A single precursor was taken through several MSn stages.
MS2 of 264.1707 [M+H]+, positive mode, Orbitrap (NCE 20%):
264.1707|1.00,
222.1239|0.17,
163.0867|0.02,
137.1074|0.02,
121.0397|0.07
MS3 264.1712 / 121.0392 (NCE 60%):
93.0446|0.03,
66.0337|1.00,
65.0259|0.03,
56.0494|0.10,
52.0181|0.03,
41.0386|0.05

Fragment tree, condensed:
C14H22N3O2+, minus C8H17NO gives C6H5N2O+
- What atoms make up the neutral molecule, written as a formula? C14H21N3O2
- Which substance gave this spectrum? N-(3-methyloxolan-3-yl)-6-[(propan-2-yl)amino]pyridine-3-carboxamide
- Assigned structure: C1COCC1(C)NC(=O)c1ccc(NC(C)C)nc1
